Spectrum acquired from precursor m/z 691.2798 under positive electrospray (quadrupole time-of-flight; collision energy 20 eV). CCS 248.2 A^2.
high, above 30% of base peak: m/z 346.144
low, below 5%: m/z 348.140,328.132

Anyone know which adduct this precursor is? [2M+H]+. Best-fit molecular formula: C14H23N3O5S. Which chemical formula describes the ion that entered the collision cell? C28H47N6O10S2+. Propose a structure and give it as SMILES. Cc1nc(S(=O)(=O)N2CCC(O)(C(C)(C)C(=O)O)CC2)cn1C.
